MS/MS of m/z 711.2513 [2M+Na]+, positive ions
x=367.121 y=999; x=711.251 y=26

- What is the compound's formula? C17H20N4O2S
- Which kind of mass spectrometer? Bruker timsTOF Pro 2
- Energy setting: 20 eV
- Collision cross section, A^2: 258.2
